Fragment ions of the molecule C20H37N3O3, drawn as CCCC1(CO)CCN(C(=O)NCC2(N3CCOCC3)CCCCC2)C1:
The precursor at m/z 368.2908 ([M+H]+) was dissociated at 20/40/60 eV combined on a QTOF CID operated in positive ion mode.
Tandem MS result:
{"mass_to_charge": [368.292, 281.223, 225.161, 170.118, 152.108, 144.139, 127.113, 126.129, 112.113, 109.102, 95.086, 88.077],
 "intensity": [100, 52, 15, 27, 4, 23, 6, 8, 3, 6, 3, 4]}
CCS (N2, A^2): 194.6
